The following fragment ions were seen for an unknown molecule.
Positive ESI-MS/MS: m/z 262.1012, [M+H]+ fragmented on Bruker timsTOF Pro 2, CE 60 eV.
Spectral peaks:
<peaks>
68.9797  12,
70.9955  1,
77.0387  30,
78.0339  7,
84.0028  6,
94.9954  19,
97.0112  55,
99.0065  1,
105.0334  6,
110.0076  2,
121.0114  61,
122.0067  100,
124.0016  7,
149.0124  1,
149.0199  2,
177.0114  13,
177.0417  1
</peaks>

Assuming [M+H]+, subtracting the adduct gives 262.1012 - 1.0073 = 261.0939 Da for the neutral.
Filtering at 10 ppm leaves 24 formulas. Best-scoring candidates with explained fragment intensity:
C5H17ClFN7S +0.2 ppm, 61%
C13H15N3OS +1.3 ppm, 96%
C10H16FN3O2S -3.1 ppm, 93%
C11H20NO2PS -5.0 ppm, 93%
C10H13F2N3O3 +5.5 ppm, 92%
C13H15N3OS is favoured by the fragmentation data (+1.3 ppm; RDBE 8).
Given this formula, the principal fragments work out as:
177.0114 C8H5N2OS+, loss of C5H11N
84.0028 C4H4S+, loss of C9H12N3O
78.0339 C5H4N+, loss of C8H12N2OS
Parts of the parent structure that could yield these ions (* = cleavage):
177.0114 *C(=O)c1cc(-c2cccs2)n[nH]1
84.0028 *c1cccs1
What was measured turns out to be CC(NC(=O)c1cc(-c2cccs2)n[nH]1)C1CC1, i.e. C13H15N3OS.
Mirror-image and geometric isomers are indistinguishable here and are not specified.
